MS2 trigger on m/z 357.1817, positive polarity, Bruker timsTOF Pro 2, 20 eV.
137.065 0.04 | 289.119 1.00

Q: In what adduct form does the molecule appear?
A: [M+H]+
Q: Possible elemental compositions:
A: C20H30ClFS (+1.0 ppm), C20H24N2O4 (+2.3 ppm), C15H25ClN6O2 (+4.7 ppm), C20H27ClF2O (+7.2 ppm); 58 CHNOPSFCl formulas within 10 ppm
Q: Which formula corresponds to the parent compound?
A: C20H24N2O4
Q: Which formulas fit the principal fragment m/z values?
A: 289.119 C15H17N2O4+
Q: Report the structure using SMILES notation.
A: COc1ccccc1OCC(=O)NCc1ccnc(OC2CCCC2)c1
